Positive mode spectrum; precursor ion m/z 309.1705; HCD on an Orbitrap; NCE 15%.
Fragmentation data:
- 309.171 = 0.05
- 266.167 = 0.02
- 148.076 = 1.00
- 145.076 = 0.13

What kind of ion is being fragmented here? [M+H]+. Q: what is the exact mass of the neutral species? 308.1637. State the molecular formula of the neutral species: C18H20N4O. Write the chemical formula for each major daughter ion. 148.076 C9H10NO+; 145.076 C9H9N2+. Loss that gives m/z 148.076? C9H11N3. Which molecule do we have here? 4-(DIMETHYLAMINO)-N-[(1-METHYL-1H-INDAZOL-3-YL)METHYL]BENZAMIDE. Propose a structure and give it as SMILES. CN(C)c1ccc(C(=O)NCc2nn(C)c3ccccc23)cc1.
